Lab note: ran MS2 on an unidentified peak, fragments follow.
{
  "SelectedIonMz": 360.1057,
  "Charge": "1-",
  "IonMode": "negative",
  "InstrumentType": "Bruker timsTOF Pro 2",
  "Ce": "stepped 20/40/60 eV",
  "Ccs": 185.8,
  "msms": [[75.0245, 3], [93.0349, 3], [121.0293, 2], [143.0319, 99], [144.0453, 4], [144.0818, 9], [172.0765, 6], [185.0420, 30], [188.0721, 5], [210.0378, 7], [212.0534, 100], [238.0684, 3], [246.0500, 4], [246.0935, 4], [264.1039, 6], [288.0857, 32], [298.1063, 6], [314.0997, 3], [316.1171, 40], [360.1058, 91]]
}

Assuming [M-H]-, what neutral mass results? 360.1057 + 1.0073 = 361.1130 Da.
Formula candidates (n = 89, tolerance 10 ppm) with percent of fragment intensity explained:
C14H23N3O4S2 -0.1 ppm, 100%
C19H17F2NO4 +1.1 ppm, 100%
C14H15N7O5 -1.4 ppm, 100%
C22H16FNO3 +4.3 ppm, 100%
No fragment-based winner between C19H17F2NO4 and C14H15N7O5; C19H17F2NO4 is assigned (+1.1 ppm, RDBE 11).
Major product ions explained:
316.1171 C18H16F2NO2-, loss of carbon dioxide (CO2)
288.0857 C16H12F2NO2-, loss of C3H4O2
212.0534 C10H8F2NO2-, loss of C9H8O2
210.0378 C10H6F2NO2-, loss of C9H10O2
172.0765 C11H10NO-, loss of C8H6F2O3
144.0818 C10H10N-, loss of C9H6F2O4
143.0319 C7H5F2O-, loss of C12H11NO3
Record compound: (5S)-1-[4-(difluoromethoxy)benzoyl]-5-phenylpyrrolidine-2-carboxylic acid [C19H17F2NO4] c1cccc(C2CCC(C(=O)O)N2C(=O)c2ccc(OC(F)F)cc2)c1
